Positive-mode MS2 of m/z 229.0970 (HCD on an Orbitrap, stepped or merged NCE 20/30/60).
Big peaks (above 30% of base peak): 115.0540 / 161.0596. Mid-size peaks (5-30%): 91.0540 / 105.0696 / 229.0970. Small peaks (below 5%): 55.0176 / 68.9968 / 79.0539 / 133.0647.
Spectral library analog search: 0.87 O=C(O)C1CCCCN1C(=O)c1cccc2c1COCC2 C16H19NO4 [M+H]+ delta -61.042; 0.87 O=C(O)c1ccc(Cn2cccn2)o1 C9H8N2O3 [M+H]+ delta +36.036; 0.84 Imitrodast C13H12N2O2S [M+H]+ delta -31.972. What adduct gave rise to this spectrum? [M+H]+. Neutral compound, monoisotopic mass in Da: 228.0899. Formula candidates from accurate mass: C13H12N2O2 (-0.7 ppm), C5H14ClFN6O (-1.9 ppm), C10H16ClF3 (+2.0 ppm); 7 CHNOPSFCl formulas within 5 ppm. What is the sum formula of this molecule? C13H12N2O2. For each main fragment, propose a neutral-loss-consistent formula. 161.0596 C10H9O2+; 115.0540 C9H7+; 105.0696 C8H9+; 91.0540 C7H7+; 68.9968 C3HO2+. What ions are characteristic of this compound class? 91.0540 = benzyl/tropylium. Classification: Cinnamic acids and derivatives / Cinnamic acids. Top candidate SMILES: O=C(O)C=Cc1ccc(Cn2ccnc2)cc1. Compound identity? ozagrel.
